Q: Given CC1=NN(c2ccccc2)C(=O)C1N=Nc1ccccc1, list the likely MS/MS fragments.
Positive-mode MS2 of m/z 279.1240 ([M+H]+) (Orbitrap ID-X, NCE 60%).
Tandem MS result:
51.023=3,
65.038=17,
66.046=3,
77.038=7,
90.034=3,
91.042=3,
91.054=3,
92.049=29,
93.057=100,
95.049=33,
104.049=4,
105.045=6,
115.054=6,
116.049=4,
117.045=7,
117.057=10,
119.036=10,
119.060=3,
143.060=5,
186.066=4
